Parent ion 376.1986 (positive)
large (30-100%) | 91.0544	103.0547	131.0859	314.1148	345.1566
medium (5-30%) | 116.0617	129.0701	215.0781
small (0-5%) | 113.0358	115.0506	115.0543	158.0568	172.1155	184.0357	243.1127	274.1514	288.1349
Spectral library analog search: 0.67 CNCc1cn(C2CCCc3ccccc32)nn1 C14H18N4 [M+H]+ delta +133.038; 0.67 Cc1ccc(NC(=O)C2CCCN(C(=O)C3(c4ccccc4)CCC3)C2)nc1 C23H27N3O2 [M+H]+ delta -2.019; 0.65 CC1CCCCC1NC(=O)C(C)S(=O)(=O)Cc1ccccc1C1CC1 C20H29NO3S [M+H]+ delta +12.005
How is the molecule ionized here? [M+H]+
Neutral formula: C18H25N5O4
Top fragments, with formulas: 345.1566 C17H21N4O4+; 314.1148 C16H16N3O4+; 215.0781 C7H11N4O4+; 131.0859 C10H11+; 129.0701 C10H9+; 116.0617 C9H8+; 103.0547 C8H7+; 91.0544 C7H7+
Canonical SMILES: CNC(=O)NC(=O)CN(CC(=O)NC(=O)NC)CC1(c2ccccc2)CC1
Instrument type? Bruker timsTOF Pro 2
Energy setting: 20/40/60 eV combined
CCS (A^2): 267.6
